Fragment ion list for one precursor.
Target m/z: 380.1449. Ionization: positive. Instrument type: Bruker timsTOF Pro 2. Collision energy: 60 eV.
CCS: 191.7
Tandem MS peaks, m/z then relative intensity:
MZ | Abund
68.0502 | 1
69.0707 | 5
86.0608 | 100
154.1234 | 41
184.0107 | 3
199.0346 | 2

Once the [M+H]+ adduct is accounted for, M = 380.1449 - 1.0073 = 379.1376 Da.
Taking C18H22FN3O3S from the 109 candidates at 10 ppm (+2.7 ppm error, RDBE 9).
With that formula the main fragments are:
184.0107 C7H5FN2OS+, loss of C11H18NO2
154.1234 C9H16NO+, loss of C9H7FN2O2S
86.0608 C4H8NO+, loss of C14H15FN2O2S
69.0707 C5H9+, loss of C13H14FN3O3S
So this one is 4-cyclopentyl-N-(6-fluoro-4-methoxy-1,3-benzothiazol-2-yl)morpholine-3-carboxamide, C18H22FN3O3S, with SMILES C1OCCN(C2CCCC2)C1C(=O)Nc1nc2c(OC)cc(F)cc2s1.
